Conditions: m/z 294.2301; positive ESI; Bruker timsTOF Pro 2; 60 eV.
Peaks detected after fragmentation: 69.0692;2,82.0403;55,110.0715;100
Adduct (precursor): [M+H]+. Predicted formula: C15H27N5O. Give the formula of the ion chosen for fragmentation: C15H28N5O+. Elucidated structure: CCn1ncc(CNC(=O)C(CN)C2CCCCCC2)n1.
